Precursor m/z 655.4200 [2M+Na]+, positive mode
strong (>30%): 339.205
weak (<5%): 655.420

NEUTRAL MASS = 316.2151
FORMULA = C19H28N2O2
FRAGMENTS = 339.205 C19H28N2NaO2+
INSTRUMENT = Bruker timsTOF Pro 2
COLLISION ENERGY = 20 eV
CCS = 259.6
